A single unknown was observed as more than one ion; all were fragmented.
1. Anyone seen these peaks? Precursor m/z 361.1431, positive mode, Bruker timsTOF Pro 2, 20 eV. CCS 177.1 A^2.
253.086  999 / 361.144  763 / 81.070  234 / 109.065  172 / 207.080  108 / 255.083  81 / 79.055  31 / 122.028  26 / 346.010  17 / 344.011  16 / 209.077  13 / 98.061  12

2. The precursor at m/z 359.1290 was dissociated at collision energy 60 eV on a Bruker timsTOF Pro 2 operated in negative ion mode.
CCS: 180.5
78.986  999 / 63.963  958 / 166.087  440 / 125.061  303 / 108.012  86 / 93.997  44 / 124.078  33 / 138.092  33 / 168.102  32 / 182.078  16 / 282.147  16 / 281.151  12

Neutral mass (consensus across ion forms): 360.1358 from 361.1431 as [M+H]+, 360.1363 from 359.1290 as [M-H]-
Identify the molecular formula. C15H24N2O6S. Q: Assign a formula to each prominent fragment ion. from the [M-H]- precursor, 166.087 C9H12NO2-, 125.061 C7H9O2-, 108.012 C2H6NO2S-, 78.986 CH3O2S-, 63.963 O2S-. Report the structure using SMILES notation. CS(=O)(=O)N(CC(=O)O)CC1CN(C(=O)C2CC2C2CC2)CCO1.
